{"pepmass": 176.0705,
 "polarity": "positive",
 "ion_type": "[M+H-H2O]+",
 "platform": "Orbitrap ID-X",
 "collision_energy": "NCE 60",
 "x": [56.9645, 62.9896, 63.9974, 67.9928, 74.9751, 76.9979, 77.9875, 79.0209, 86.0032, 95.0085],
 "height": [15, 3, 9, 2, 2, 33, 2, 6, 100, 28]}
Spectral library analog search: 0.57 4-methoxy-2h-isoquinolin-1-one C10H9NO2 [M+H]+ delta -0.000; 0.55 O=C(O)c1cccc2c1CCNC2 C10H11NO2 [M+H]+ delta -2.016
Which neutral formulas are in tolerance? C10H11NO3 (-0.5 ppm), C8H13F2NS (+0.6 ppm), C5H12ClN5O (+3.9 ppm)
Identify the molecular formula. C10H11NO3
Precursor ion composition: C10H10NO2+
Sum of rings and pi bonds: 6
